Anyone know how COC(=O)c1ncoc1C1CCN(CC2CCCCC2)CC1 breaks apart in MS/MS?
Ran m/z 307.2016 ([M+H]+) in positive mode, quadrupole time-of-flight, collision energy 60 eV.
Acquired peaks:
- major, > 30 %: 106.065 [C7H8N+] 134.061 [C8H8NO+]
- moderate, 5–30 %: 94.066 [C6H8N+] 116.049 [C8H6N+] 117.057 [C8H7N+] 132.069 [C8H8N2+] 133.077 [C8H9N2+] 161.071 [C9H9N2O+]
CCS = 173.4
